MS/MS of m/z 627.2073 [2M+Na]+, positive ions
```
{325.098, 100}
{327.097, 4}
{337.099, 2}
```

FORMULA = C16H18N2O2S
INSTRUMENT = Bruker timsTOF Pro 2
COLLISION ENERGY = 20 eV
CCS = 247.7
